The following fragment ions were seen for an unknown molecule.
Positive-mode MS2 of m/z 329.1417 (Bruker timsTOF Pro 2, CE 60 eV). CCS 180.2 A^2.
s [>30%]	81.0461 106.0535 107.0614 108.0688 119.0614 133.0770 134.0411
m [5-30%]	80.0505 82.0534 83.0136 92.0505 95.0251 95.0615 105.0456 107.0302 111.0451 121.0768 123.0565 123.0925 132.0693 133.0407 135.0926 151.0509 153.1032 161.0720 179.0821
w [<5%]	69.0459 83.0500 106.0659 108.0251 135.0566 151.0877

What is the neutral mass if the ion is [M+H]+? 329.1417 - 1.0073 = 328.1344 Da.
Taking C17H17FN4O2 from the 51 candidates at 10 ppm (+2.6 ppm error, RDBE 11).
Main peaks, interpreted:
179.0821 C9H11N2O2+, loss of C8H7FN2
151.0509 C7H7N2O2+, loss of C10H11FN2
134.0411 C8H5FN+, loss of C9H13N3O2
111.0451 C6H7O2+, loss of C11H11FN4
107.0302 C7H4F+, loss of C10H14N4O2
83.0500 C5H7O+, loss of C12H11FN4O
82.0534 C4H6N2+, loss of C13H12FN2O2
69.0459 C3H5N2+, loss of C14H13FN2O2
Which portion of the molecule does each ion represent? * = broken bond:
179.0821 *C(=O)C1CCCOC1c1ncc[nH]1
134.0411 *Cc1ccc(C#N)c(F)c1
111.0451 *C(=O)C1CCCOC1*
107.0302 *Cc1ccc(*)c(F)c1
Annotation: N#Cc1ccc(CNC(=O)C2CCCOC2c2ncc[nH]2)cc1F, C17H17FN4O2
